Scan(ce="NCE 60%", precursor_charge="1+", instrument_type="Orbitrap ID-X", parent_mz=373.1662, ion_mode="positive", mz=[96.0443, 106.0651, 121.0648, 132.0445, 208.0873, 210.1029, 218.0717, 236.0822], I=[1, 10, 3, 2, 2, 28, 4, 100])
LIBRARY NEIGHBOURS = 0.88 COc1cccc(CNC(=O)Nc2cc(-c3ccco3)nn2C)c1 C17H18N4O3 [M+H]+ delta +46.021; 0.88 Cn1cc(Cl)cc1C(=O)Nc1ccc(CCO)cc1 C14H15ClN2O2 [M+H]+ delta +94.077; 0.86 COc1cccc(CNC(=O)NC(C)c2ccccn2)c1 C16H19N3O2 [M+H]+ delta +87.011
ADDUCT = [M+H]+
CANDIDATE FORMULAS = C22H20N4O2 (+0.8 ppm), C16H27F3O4S (+1.9 ppm), C14H24N6O4S (+2.6 ppm), C15H17FN10O (+4.9 ppm); 45 CHNOPSFCl formulas within 5 ppm
FORMULA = C22H20N4O2
DIAGNOSTIC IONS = 121.0648 = methoxybenzyl
GROUPS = methoxy; urea; benzene ring; pyridine; imidazole
SMILES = COc1ccc(CNC(=O)Nc2ccccc2-c2cn3ccccc3n2)cc1
